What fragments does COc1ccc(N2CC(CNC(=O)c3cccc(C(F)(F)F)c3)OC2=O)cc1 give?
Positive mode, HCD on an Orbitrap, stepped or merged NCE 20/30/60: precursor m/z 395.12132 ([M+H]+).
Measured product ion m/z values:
108.05629 119
109.06393 31
122.05955 32
124.05542 52
124.07581 33
130.06441 83
131.07247 106
136.07546 163
145.02519 140
147.06722 120
162.09130 740
163.03549 27
173.02064 999
205.09768 29
206.08133 35
216.06317 31
228.06340 198
351.13147 81
355.10925 32
395.12174 227
